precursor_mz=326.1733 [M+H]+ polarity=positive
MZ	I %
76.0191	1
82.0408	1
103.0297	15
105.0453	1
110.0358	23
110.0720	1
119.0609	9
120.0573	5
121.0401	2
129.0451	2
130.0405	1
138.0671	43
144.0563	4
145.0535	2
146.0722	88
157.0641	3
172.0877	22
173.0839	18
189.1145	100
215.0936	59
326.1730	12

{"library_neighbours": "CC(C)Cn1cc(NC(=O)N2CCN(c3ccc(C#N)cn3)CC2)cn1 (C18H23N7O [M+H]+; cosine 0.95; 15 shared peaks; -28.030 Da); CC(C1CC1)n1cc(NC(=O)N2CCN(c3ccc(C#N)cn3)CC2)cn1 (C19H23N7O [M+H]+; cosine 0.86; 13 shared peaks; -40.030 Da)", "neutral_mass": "325.1651", "candidate_formulas": "C16H19N7O (+2.8 ppm), C20H23NO3 (-5.4 ppm), C11H19F4N7 (+6.8 ppm), C13H25F2N3O2S (+7.6 ppm); 32 CHNOPSFCl formulas within 10 ppm", "formula": "C16H19N7O", "precursor_ion": "C16H20N7O+", "smiles": "CCn1cc(NC(=O)N2CCN(c3ccc(C#N)cn3)CC2)cn1", "instrument": "Bruker timsTOF Pro 2", "collision_energy": "stepped 20/40/60 eV", "ccs": "169.3"}
